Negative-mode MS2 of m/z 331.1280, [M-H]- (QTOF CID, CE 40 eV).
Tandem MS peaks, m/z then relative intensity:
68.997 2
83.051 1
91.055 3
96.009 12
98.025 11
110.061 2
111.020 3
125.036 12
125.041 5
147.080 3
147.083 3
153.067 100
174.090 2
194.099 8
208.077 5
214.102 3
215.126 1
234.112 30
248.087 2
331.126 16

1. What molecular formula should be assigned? C15H19F3N2O3
2. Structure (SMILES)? C1CCC(C(=O)N(C2CC2)C2CC(=O)NC2=O)CC1C(F)(F)F
3. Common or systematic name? N-cyclopropyl-N-(2,5-dioxopyrrolidin-3-yl)-3-(trifluoromethyl)cyclohexane-1-carboxamide
